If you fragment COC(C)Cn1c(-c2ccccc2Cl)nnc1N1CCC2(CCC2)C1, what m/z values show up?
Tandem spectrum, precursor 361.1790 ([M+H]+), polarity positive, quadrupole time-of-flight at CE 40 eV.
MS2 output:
73.065 57
95.086 6
192.150 3
195.044 10
207.044 52
221.060 6
247.075 5
261.090 27
275.106 3
279.102 4
287.106 6
289.122 100
301.122 3
303.134 5
329.153 5
333.148 4
361.179 28
CCS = 183.5
